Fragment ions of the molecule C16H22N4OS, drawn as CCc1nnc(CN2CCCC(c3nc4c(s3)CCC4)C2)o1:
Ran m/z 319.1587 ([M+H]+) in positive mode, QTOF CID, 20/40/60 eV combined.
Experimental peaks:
BIG PEAKS (over 30%) at m/z 152.053 221.112.
MID-SIZE PEAKS (5 to 30%) at m/z 138.038 178.069 319.159.
SMALL PEAKS (up to 5%) at m/z 96.081 99.027.
